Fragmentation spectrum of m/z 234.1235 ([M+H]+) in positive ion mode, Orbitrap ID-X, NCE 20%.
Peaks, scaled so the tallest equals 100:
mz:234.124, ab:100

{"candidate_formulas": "C12H15N3O2 (-0.9 ppm), C7H16ClN7 (+2.8 ppm), C7H15F4N3O (+4.7 ppm)", "formula": "C12H15N3O2"}
